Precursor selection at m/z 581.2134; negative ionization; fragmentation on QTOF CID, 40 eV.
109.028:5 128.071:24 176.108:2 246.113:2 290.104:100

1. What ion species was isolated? [2M-H]-
2. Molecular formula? C15H17NO5
3. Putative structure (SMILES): CC(NC(=O)C1COc2ccccc2O1)(C(=O)O)C1CC1
